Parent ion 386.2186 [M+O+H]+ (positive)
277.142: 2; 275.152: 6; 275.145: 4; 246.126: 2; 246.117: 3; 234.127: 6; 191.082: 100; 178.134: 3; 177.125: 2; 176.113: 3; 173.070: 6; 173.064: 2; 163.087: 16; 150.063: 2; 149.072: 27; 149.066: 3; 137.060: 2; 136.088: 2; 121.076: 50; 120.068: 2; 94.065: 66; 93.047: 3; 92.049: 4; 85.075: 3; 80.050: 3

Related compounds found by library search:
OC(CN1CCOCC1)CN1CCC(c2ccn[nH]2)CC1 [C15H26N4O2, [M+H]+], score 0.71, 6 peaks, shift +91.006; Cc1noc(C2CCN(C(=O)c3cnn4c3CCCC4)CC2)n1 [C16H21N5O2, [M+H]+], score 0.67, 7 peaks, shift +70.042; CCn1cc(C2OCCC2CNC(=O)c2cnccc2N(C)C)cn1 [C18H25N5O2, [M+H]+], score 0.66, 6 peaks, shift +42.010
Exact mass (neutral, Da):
369.2165
Which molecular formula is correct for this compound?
C20H27N5O2
Identify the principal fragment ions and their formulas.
191.082 C10H11N2O2+, 163.087 C9H11N2O+, 149.072 C8H9N2O+, 121.076 C7H9N2+, 94.065 C6H8N+
Total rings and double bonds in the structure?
10
Notes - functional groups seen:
amide, tertiary amine, pyridine, piperazine, pyrazole
Tentative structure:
CC1Cc2c(C(=O)N3CCN(Cc4cccnc4)CC3)nn(C)c2C(C)O1
MS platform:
Bruker timsTOF Pro 2
Collision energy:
40 eV
CCS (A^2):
186.3
